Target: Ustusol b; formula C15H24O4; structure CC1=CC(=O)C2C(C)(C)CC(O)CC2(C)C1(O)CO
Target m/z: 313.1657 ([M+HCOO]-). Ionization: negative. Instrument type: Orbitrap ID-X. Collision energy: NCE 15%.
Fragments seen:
LOW | 207.138 [C13H19O2-], 209.118 [C12H17O3-], 233.117 [C14H17O3-], 313.164
MID | 44.998, 235.133 [C14H19O3-]
HIGH | 237.149 [C14H21O3-], 267.159 [C15H23O4-]
